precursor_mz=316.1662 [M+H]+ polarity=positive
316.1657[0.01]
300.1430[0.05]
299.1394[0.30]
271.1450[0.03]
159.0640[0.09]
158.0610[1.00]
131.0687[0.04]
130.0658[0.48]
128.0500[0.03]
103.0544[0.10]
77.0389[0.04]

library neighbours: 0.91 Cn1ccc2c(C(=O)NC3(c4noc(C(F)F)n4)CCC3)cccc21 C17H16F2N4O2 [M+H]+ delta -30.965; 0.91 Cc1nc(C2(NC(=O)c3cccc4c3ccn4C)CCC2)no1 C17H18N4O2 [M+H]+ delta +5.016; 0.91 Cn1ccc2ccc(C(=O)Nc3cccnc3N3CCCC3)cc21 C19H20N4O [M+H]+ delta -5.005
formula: C17H21N3O3
fragments: 299.1394 C17H19N2O3+, 158.0610 C10H8NO+, 130.0658 C9H8N+, 128.0500 C9H6N+, 77.0389 C6H5+
diagnostic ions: 77.0389 = phenyl
smiles: Cn1ccc2c(C(=O)NCC3(C(N)=O)CCOCC3)cccc21
instrument: Bruker timsTOF Pro 2
collision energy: stepped 20/40/60 eV
ccs: 174.5
